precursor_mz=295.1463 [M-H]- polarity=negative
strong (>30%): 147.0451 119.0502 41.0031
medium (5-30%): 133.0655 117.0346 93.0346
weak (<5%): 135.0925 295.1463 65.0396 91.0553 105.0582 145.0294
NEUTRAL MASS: 296.1525
CANDIDATE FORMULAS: C12H26Cl2N4 (+0.4 ppm), C13H23F3N2S (+0.6 ppm), C18H20N2O2 (+3.7 ppm), C10H25ClN6S (-4.8 ppm); 12 CHNOPSFCl formulas within 5 ppm
FORMULA: C18H20N2O2
GROUPS: amide; secondary amine; benzene ring
SMILES: CNCc1cccc(NC(=O)C2COc3ccccc3C2)c1
INSTRUMENT: Orbitrap ID-X, MSn scans merged into one pseudo-MS2
COLLISION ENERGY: stepped or merged NCE 20/30/40/60
